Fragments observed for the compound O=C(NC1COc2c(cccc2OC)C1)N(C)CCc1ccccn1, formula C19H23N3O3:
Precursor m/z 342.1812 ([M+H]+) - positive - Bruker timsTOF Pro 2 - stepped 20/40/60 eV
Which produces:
78.0342 <5> [C5H4N+], 94.0656 <67> [C6H8N+], 106.0655 <38> [C7H8N+], 137.1078 <100> [C8H13N2+], 163.0852 <7> [C9H11N2O+]
